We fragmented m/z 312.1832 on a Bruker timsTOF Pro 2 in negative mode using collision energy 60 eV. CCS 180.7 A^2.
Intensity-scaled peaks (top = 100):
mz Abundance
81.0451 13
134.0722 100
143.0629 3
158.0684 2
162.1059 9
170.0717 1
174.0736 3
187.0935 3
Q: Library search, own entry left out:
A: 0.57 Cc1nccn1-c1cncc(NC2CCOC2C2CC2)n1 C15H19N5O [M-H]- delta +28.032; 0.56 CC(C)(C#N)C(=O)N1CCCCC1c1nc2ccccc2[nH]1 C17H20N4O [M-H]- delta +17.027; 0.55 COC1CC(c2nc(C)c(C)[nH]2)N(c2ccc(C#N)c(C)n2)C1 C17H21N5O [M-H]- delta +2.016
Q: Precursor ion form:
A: [M-H]-
Q: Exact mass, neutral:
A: 313.1903
Q: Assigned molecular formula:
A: C17H23N5O
Q: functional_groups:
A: pyrazole, pyrimidine
Q: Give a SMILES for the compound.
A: Cc1cc(NC2CCOC2c2ccnn2C)nc(C2CCC2)n1
Q: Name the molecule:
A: 2-cyclobutyl-6-methyl-N-[(2S,3S)-2-(1-methyl-1H-pyrazol-5-yl)oxolan-3-yl]pyrimidin-4-amine
